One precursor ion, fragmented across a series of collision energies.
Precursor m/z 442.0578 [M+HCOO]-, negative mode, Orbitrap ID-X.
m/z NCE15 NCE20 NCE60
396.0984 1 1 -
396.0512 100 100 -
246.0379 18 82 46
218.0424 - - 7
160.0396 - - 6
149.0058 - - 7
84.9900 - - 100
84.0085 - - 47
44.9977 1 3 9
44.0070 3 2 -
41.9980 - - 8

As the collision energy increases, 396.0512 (C18H13F3NO4S-) gives way to 84.9900 (CF3O-) as the dominant ion.
formula	C18H14F3NO4S
smiles	O=C(NCC(O)c1ccc(-c2cccs2)o1)c1ccc(OC(F)(F)F)cc1
